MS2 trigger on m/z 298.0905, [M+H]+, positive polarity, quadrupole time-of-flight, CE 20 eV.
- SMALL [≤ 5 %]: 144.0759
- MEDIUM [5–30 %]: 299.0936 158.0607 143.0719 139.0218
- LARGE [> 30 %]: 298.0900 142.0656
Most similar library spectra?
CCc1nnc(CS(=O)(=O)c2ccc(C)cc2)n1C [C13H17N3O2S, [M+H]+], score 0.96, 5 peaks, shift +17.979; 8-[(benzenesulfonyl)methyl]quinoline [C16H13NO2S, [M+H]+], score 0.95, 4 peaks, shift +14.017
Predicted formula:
C17H15NO2S
Major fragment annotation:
142.0656 C10H8N+; 139.0218 C7H7OS+
What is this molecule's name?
8-[(4-methylbenzenesulfonyl)methyl]quinoline
Tentative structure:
S(=O)(=O)(Cc1cccc2cccnc12)c1ccc(C)cc1
